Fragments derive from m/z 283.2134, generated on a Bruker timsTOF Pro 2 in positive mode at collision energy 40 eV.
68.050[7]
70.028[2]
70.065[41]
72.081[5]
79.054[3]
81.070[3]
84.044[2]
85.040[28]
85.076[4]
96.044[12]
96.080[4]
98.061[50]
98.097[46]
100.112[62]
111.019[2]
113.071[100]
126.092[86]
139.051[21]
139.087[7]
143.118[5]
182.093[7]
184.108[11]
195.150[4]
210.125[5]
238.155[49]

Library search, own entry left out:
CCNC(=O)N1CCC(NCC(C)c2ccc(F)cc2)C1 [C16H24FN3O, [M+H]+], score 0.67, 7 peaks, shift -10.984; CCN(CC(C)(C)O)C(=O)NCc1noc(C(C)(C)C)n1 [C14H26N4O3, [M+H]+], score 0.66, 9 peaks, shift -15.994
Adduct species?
[M+H]+
Determine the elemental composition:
C14H26N4O2
Peak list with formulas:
238.155 C12H20N3O2+, 126.092 C7H12NO+, 113.071 C5H9N2O+, 100.112 C6H14N+, 98.097 C6H12N+, 98.061 C5H8NO+, 85.040 C3H5N2O+, 70.065 C4H8N+
Predicted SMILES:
C=C(C)CN(CC)C(=O)NC1CCN(C(=O)NCC)C1
